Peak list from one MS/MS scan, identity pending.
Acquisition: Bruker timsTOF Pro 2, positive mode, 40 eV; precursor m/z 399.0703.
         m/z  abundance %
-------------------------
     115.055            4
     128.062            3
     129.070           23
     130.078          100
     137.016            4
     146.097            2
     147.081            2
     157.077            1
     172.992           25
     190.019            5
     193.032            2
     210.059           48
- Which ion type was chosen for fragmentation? [M+H]+
- From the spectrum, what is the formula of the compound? C18H20Cl2N2O2S
- Common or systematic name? 8-{[2-(3,5-dichlorophenyl)ethyl]amino}-5,6,7,8-tetrahydronaphthalene-2-sulfonamide
- Compound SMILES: NS(=O)(=O)c1ccc2c(c1)C(NCCc1cc(Cl)cc(Cl)c1)CCC2
